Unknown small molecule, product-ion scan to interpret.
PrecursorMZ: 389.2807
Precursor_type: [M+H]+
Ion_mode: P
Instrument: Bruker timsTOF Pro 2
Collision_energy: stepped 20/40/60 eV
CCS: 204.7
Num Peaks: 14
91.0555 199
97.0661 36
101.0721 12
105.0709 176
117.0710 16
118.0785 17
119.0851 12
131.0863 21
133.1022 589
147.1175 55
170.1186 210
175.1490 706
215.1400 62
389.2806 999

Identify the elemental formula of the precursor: C23H37N2O3+. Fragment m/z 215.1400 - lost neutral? C13H18. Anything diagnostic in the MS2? 91.0555 = benzyl/tropylium. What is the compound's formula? C23H36N2O3. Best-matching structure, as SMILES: N1(CC(=O)NC(c2ccc(C(C)C)cc2)C(C)C)CCOC2(CCOCC2)C1.
